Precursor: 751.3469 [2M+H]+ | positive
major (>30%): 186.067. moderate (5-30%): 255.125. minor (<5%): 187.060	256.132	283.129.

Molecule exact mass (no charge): 375.1695
Suggest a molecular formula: C21H21N5O2
Canonical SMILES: O=C(Nc1ccccc1)C1CCCN1C(=O)c1ccc(Cn2cncn2)cc1
Which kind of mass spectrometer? Bruker timsTOF Pro 2
Collision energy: 60 eV
Collision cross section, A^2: 262.7
